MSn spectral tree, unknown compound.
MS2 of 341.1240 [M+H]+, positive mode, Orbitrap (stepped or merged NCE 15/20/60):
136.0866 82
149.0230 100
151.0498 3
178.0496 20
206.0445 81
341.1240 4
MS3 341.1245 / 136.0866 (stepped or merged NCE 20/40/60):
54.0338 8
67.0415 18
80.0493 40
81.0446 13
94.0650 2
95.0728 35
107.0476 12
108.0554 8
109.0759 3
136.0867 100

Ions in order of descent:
C17H17N4O4+, minus C10H7NO4 gives C7H10N3+
Question: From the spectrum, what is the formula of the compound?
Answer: C17H16N4O4
Question: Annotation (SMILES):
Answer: c1c(C(=O)NCc2nc(-c3cccn3CC)no2)ccc2c1OCO2
